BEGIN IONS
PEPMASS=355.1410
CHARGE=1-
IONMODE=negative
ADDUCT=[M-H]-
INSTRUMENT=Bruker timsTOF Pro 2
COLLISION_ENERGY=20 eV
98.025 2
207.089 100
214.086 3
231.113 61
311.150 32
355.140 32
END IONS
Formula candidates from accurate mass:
C18H20N4O4 (-0.5 ppm), C13H20F4N4O3 (+3.2 ppm), C19H18F2N4O (+9.6 ppm); 70 CHNOPSFCl formulas within 10 ppm
Molecular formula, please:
C18H20N4O4
Which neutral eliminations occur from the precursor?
CO2 (carbon dioxide) to 311.150
Unsaturation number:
11
Which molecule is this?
2-(3-{1-[(4-methylphenyl)methyl]-5-oxopyrrolidine-3-amido}-1H-pyrazol-1-yl)acetic acid
Inferred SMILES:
Cc1ccc(CN2CC(C(=O)Nc3ccn(CC(=O)O)n3)CC2=O)cc1
